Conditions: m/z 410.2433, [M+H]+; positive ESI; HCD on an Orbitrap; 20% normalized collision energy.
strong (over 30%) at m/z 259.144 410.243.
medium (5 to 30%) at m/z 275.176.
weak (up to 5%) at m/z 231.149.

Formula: C24H31N3O3
Smiles: COc1ccc(CCNC(=O)C2CCN(CC(=O)Nc3ccc(C)cc3)CC2)cc1
